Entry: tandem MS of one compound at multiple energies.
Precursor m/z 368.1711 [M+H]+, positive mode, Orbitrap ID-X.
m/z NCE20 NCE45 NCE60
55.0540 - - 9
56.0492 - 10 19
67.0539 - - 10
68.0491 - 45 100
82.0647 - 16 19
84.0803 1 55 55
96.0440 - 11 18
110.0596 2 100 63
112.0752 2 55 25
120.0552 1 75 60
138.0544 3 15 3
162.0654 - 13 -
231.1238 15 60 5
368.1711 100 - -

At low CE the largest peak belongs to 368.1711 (C19H22N5O3+); by high CE, 68.0491 (C4H6N+) is largest.
Question: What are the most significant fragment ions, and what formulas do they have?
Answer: 231.1238 C12H15N4O+; 162.0654 C8H8N3O+; 138.0544 C7H8NO2+; 120.0552 C6H6N3+; 112.0752 C6H10NO+; 110.0596 C6H8NO+; 96.0440 C5H6NO+; 84.0803 C5H10N+
Question: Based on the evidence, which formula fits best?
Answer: C19H21N5O3
Question: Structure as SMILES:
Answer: Cc1noc(C)c1CC(=O)N1CCC(c2nc(-c3ccccn3)no2)CC1
